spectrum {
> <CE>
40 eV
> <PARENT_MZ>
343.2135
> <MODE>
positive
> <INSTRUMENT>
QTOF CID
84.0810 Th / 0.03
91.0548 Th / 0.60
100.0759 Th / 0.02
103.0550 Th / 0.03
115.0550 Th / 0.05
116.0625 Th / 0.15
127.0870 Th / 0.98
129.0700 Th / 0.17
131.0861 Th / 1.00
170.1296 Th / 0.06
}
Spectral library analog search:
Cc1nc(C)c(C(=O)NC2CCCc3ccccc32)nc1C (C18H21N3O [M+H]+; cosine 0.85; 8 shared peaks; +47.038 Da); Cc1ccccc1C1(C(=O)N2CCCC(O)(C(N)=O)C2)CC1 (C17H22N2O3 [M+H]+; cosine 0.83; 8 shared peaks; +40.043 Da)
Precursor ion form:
[M+H]+
State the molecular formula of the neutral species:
C19H26N4O2
Exercise: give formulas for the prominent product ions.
131.0861 C10H11+, 127.0870 C6H11N2O+, 91.0548 C7H7+
Propose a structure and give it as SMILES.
CC(NC(=O)NC1CC(c2ccccc2)C1)c1nc(C(C)(C)C)no1
Compound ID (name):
1-[1-(3-tert-butyl-1,2,4-oxadiazol-5-yl)ethyl]-3-[(1r,3r)-3-phenylcyclobutyl]urea
